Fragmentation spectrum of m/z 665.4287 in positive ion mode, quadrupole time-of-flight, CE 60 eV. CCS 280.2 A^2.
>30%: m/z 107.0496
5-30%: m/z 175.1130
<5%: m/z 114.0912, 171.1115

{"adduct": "[2M+H]+", "formula": "C19H28N2O3", "fragments": "175.1130 C12H15O+, 107.0496 C7H7O+", "smiles": "O=C(NCc1ccc(OC2CCCC2)cc1)NC1CCC(O)CC1"}
